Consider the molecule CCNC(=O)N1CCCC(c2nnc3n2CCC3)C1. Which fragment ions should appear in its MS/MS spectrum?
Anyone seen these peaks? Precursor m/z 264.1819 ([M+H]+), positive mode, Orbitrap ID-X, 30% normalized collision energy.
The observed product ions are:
130.1223  2 / 135.0549  4 / 136.0869  5 / 164.1183  8 / 193.1448  53 / 219.1242  100 / 264.1817  8
